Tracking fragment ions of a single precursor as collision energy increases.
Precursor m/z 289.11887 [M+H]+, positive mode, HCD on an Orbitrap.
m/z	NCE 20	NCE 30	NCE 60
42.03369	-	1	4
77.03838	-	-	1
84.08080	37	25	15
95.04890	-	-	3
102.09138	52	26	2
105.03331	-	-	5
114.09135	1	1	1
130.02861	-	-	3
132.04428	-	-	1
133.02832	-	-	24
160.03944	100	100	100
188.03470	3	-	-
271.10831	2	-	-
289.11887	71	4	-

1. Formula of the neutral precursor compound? C15H16N2O4
2. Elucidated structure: CCC1(O)CN(C(=O)CN2C(=O)c3ccccc3C2=O)C1
